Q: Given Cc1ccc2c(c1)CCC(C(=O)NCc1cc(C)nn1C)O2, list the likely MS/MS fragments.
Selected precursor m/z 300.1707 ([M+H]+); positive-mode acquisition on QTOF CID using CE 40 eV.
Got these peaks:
97.077 10 C5H9N2+
109.077 100 C6H9N2+
119.086 2 C9H11+
147.081 6 C10H11O+
180.114 8 C9H14N3O+
